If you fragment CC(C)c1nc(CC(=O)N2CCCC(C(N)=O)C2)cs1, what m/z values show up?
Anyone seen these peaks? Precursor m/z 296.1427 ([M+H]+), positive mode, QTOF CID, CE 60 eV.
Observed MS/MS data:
tall, above 30% of base peak: 70.995 84.081 140.053
medium, 5-30%: 70.065 100.076 112.076 153.026 168.048
short, below 5%: 98.007 152.018
